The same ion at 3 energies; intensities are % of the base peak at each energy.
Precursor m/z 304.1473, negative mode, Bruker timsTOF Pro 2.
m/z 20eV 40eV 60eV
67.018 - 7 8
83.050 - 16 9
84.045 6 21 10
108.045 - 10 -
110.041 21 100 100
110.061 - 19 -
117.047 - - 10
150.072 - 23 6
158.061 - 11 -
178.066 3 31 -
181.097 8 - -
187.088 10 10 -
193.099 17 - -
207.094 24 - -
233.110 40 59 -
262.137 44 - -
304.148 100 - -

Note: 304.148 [C16H19FN3O2-] is the top peak at low CE, replaced by 110.041 [C6H5FN-] once the energy is high.
Q: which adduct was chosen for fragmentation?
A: [M-H]-
Q: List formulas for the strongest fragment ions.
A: 262.137 C14H17FN3O-, 233.110 C13H14FN2O-, 207.094 C11H12FN2O-, 193.099 C10H13N2O2-, 187.088 C11H11N2O-, 158.061 C10H8NO-, 150.072 C9H9FN-, 110.061 C6H8NO-
Q: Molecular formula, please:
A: C16H20FN3O2
Q: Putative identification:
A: N-(1-acetylazetidin-3-yl)-1-(2-fluorophenyl)pyrrolidine-3-carboxamide
Q: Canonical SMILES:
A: N1(c2ccccc2F)CCC(C(=O)NC2CN(C(C)=O)C2)C1
